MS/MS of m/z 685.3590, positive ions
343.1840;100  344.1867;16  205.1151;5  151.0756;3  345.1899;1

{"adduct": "[2M+H]+", "formula": "C17H24F2N2O3", "fragments": "205.1151 C9H15F2N2O+", "groups": "methoxy; urea; benzene ring", "smiles": "COc1ccc(CNC(=O)NCC2CCC(F)(F)CC2)cc1OC", "instrument": "Bruker timsTOF Pro 2", "collision_energy": "20 eV", "ccs": "255.7"}
